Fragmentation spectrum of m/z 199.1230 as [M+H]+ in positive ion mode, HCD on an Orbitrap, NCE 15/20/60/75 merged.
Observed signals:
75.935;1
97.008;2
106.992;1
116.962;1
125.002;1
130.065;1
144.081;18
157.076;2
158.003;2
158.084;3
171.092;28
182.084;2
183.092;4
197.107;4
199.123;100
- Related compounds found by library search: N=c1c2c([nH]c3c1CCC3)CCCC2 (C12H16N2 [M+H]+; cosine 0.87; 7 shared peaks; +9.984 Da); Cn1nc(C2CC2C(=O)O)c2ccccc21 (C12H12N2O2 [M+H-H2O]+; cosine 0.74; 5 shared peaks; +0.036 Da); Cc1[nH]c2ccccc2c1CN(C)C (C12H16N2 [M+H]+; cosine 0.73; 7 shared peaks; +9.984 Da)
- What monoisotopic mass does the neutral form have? 198.1157
- Which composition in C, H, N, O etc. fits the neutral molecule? C13H14N2
- Precursor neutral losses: C2H4 (ethylene) to 171.092
- Class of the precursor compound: Benzoquinolines
- What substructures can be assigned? benzene ring; pyridine
- Annotation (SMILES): Nc1c2c(nc3ccccc13)CCCC2
- So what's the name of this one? Tacrine
